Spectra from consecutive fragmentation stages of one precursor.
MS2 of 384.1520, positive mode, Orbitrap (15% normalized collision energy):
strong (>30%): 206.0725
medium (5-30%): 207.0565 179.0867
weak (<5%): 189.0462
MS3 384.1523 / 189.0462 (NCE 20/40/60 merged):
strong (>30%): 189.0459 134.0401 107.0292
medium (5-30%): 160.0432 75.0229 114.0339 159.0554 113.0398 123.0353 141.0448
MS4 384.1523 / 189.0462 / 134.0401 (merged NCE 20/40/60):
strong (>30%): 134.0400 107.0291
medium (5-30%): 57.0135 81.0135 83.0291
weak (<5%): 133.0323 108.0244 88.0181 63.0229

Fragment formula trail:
C21H20F2N3O2+, minus C11H14FNO gives C10H6FN2O+, minus C2HNO gives C8H5FN+
1. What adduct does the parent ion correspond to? [M+H]+
2. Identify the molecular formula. C21H19F2N3O2
3. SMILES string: O=C(NC1(c2ccc(F)cc2)CCOCC1)c1ccn(-c2ccccc2F)n1
